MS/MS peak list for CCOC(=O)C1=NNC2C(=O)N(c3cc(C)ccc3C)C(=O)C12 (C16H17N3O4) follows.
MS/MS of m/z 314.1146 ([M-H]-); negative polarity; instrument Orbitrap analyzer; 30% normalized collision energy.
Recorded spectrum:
faint [below 5%]	212.0724,159.0682,154.0391
moderate [5-30%]	85.0042,258.1142
intense [above 30% of base peak]	113.0357
